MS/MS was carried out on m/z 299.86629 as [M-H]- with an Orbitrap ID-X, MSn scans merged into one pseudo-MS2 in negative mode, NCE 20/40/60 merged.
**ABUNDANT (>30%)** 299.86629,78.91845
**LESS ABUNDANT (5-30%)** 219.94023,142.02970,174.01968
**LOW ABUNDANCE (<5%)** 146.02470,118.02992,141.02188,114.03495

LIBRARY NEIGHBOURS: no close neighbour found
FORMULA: C9H5Br2NO
NEUTRAL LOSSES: BrH (hydrogen bromide) to 219.94023
RDBE: 7
CLASS: Organoheterocyclic compounds > Indoles and derivatives
GROUPS: aldehyde; benzene ring; indole; aryl bromide
NAME: 5,6-Dibromo-1H-indole-3-carbaldehyde
SMILES: O=Cc1c[nH]c2cc(Br)c(Br)cc12
